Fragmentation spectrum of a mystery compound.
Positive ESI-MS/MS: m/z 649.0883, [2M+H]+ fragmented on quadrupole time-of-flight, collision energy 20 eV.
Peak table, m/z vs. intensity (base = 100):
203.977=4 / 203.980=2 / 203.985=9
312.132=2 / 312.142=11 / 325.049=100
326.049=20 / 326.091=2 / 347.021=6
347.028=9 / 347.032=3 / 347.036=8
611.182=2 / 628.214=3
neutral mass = 324.0414
precursor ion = C22H29F4N4O6S4+
formula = C11H14F2N2O3S2
smiles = CNS(=O)(=O)c1csc(C(=O)N(CC(F)F)C2CC2)c1
